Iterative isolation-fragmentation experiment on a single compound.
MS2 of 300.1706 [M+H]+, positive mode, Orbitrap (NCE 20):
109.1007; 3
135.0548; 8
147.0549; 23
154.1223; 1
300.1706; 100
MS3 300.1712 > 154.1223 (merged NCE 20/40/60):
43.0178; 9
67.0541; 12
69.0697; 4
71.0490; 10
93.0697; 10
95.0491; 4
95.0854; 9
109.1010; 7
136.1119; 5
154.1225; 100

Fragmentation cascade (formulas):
C17H22N3O2+ -(C8H6N2O)-> C9H16NO+
FORMULA: C17H21N3O2
SMILES: CC1(C(=O)NCc2ccc3oc(N)nc3c2)CC2CCC1C2
